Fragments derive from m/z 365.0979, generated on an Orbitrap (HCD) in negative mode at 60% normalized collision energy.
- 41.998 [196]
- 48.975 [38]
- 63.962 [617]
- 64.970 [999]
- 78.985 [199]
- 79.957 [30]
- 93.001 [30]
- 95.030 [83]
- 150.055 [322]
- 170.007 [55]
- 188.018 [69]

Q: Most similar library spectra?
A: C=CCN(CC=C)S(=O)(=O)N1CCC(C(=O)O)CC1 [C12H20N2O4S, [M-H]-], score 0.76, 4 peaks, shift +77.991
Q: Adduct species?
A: [M-H]-
Q: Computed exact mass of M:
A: 366.1050
Q: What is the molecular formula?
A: C17H19FN2O4S
Q: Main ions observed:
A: 95.030 C6H4F-; 78.985 CH3O2S-; 64.970 HO2S-; 63.962 O2S-; 41.998 CNO-
Q: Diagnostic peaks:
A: 41.998 = cyanate
Q: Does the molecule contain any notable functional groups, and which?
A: amide, methoxy, sulfonamide, benzene ring, aryl fluoride
Q: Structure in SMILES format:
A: COc1cccc(C(=O)NCCS(=O)(=O)NCc2ccc(F)cc2)c1
